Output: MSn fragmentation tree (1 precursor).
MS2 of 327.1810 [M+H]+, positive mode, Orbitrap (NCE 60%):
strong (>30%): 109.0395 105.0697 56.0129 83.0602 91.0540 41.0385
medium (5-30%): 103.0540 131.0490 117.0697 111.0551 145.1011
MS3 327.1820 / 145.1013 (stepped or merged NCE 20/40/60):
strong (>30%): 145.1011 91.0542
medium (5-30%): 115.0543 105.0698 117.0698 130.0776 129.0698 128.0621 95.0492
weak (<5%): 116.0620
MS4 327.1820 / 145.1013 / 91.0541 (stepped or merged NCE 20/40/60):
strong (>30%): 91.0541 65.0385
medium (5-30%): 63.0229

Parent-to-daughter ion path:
C18H23N4O2+, minus C7H10N4O2 gives C11H13+, minus C4H6 gives C7H7+
FORMULA	C18H22N4O2
SMILES	CC1(C)CN(C(=O)NCc2nc(C3CC3)no2)C1c1ccccc1
